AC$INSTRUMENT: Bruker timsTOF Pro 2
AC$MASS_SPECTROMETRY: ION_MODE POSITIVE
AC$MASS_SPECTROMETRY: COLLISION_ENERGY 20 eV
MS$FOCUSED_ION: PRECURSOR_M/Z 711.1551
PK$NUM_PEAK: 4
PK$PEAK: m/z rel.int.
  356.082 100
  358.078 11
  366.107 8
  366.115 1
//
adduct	[2M+H]+
formula	C15H15ClFN3O4
